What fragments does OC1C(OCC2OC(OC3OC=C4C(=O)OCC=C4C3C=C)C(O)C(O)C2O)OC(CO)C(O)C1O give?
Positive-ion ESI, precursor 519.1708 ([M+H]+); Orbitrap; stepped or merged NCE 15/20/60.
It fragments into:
1) m=91.054 i=5
2) m=93.070 i=10
3) m=103.054 i=9
4) m=121.065 i=29
5) m=131.049 i=5
6) m=149.059 i=24
7) m=177.055 i=23
8) m=195.065 i=100
